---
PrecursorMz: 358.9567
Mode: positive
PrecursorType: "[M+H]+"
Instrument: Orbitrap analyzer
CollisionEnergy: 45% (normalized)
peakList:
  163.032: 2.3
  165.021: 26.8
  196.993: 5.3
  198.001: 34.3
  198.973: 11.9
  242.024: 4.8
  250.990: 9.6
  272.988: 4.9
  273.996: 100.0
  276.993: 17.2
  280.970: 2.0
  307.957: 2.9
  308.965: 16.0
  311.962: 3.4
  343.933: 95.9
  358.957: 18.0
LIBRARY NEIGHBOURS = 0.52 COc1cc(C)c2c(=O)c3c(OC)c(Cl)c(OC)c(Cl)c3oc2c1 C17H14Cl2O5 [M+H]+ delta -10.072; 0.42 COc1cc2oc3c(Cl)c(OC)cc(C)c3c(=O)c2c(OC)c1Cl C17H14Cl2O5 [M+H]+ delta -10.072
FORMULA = C14H9Cl3N2OS
NEUTRAL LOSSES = CH3 (a methyl radical) to 343.933
RDBE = 10
SMILES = CSc1nc2cc(Oc3cccc(Cl)c3Cl)c(Cl)cc2[nH]1
NAME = Triclabendazole
